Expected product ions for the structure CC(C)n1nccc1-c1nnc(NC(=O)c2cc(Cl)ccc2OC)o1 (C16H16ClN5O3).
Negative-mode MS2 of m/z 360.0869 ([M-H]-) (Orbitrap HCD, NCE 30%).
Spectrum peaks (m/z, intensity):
[67.0295,3]
[107.0355,3]
[149.0821,23]
[177.0770,20]
[181.0164,3]
[209.0110,100]
[360.0858,6]
